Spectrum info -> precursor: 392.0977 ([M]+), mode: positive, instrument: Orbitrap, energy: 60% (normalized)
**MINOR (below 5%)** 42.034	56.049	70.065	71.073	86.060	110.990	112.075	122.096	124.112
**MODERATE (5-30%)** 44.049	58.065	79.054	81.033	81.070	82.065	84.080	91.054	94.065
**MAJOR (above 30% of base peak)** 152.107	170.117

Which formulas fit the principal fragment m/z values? 170.117 C9H16NO2+; 152.107 C9H14NO+; 84.080 C5H10N+
Mass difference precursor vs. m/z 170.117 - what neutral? C10H6O2S2
Which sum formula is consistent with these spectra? C19H22NO4S2+
Detected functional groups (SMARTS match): ester, alcohol, quaternary ammonium, piperidine, morpholine, pyrrolidine, thiophene
Identify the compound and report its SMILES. C[N+]1(C)C2CC(OC(=O)C(O)(c3cccs3)c3cccs3)CC1C1OC12
Annotated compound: Tiotropium
